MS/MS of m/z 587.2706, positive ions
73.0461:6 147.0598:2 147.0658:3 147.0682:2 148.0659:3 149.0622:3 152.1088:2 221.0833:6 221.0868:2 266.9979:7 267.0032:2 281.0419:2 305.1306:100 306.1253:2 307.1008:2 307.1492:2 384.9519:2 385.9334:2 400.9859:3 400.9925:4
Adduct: [2M+Na]+
Formula: C14H22N2O2S
Smiles: O=C(NCCc1ccsc1)N1CCCC(CO)CC1
Instrument: Bruker timsTOF Pro 2
Collision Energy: 60 eV
Ccs: 230.5
